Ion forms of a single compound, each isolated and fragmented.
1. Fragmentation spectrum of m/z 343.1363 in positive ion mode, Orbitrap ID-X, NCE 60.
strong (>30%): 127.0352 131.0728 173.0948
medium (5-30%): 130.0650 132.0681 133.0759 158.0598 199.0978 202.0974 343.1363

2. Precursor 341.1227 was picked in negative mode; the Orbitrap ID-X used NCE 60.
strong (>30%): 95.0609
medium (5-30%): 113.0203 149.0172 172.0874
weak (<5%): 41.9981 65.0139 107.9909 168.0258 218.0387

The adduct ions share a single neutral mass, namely 342.1290 from 343.1363 as [M+H]+, 342.1300 from 341.1227 as [M-H]-.
{"formula": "C18H16F2N4O", "fragments": "from the [M-H]- precursor, 172.0874 C10H10N3-, 113.0203 C6H3F2-, 95.0609 C5H7N2-", "smiles": "c1(F)cc(F)cc(CNC(=O)c2ccc(-n3nc(C)cc3C)nc2)c1", "name": "N-[(3,5-DIFLUOROPHENYL)METHYL]-6-(3,5-DIMETHYL-1H-PYRAZOL-1-YL)PYRIDINE-3-CARBOXAMIDE"}
